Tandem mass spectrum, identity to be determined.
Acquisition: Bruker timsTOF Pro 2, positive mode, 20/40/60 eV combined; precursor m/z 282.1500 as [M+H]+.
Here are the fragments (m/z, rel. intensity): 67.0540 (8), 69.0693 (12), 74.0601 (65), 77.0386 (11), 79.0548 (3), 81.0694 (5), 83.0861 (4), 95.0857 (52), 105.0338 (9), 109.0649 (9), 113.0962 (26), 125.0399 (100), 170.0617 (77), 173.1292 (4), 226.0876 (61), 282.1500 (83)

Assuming [M+H]+, what neutral mass results? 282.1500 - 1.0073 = 281.1427 Da.
Taking C15H20FNO3 from the 17 candidates at 10 ppm (0.0 ppm error, RDBE 6).
Product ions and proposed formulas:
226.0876 C11H13FNO3+, loss of C4H8
170.0617 C8H9FNO2+, loss of C7H12O
125.0399 C7H6FO+, loss of C8H15NO2
95.0857 C7H11+, loss of C8H10FNO3
74.0601 C3H8NO+, loss of C12H13FO2
Identity: N-(2,2-dimethyloxan-4-yl)-2-(3-fluoro-4-hydroxyphenyl)acetamide, C15H20FNO3, structure CC1(C)CC(NC(=O)Cc2ccc(O)c(F)c2)CCO1.
